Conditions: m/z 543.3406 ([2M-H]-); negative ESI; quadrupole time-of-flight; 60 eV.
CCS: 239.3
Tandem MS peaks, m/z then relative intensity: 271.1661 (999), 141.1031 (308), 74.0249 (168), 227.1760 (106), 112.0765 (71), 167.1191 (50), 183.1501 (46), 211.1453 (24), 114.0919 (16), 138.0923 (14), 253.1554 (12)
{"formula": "C13H24N2O4", "precursor_ion": "C26H47N4O8-", "smiles": "CC1CN(C(C(=O)NCC(=O)O)C(C)C)CC(C)O1"}
